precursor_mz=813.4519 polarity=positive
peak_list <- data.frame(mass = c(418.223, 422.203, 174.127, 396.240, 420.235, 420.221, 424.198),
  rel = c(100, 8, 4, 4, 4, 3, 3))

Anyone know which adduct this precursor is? [2M+Na]+. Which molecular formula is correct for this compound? C22H29N5O2. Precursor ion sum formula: C44H58N10NaO4+. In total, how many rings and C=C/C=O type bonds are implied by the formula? 11. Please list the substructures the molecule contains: amide; benzene ring. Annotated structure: CC(C)CC(=O)NC(C(=O)N1CCCN(c2cccnn2)CC1)c1ccccc1. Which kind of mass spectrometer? Bruker timsTOF Pro 2. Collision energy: stepped 20/40/60 eV. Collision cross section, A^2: 277.8.
